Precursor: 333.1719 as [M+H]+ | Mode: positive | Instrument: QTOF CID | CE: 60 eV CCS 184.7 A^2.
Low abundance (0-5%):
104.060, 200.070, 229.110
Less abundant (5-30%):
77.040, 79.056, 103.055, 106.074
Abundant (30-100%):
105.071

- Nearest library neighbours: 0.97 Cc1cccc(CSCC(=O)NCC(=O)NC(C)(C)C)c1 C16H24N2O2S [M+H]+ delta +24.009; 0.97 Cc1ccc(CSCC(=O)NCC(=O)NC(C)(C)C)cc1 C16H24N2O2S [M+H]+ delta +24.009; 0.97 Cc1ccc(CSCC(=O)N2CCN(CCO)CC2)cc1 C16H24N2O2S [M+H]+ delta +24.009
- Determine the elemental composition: C20H20N4O
- Canonical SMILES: c1cccc2c1c1nc(CCC)nn1c(=O)n2Cc1ccc(C)cc1
